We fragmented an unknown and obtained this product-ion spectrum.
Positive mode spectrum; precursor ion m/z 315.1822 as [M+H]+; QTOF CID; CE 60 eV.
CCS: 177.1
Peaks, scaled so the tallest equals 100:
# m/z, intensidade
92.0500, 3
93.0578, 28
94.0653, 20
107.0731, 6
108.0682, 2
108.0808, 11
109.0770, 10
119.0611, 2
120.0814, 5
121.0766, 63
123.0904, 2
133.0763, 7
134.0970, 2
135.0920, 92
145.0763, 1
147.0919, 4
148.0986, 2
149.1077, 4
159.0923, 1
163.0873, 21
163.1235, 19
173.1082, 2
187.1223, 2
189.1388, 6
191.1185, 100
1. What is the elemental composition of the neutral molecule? C17H22N4O2
2. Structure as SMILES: Cc1cc(N2CCCC(O)(Cc3nc(C4CC4)no3)C2)ccn1
